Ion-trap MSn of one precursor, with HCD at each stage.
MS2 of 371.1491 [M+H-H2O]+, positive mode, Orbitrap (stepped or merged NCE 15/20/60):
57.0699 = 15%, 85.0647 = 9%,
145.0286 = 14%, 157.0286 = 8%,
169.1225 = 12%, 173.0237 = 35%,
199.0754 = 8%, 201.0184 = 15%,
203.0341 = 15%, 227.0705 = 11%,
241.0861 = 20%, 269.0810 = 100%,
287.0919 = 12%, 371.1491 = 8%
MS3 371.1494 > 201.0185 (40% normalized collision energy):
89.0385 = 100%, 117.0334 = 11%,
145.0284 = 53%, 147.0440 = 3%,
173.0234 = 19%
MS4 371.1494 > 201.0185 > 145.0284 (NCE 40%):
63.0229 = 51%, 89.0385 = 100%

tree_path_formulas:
C21H23O6+ -(C10H18O2)-> C11H5O4+ -(C2O2)-> C9H5O2+
Which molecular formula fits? C21H24O7. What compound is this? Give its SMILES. CC(C)CC(=O)OC(COc1c2occc2cc2ccc(=O)oc12)C(C)(C)O. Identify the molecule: Heraclenol 2'-O-isovalerate.
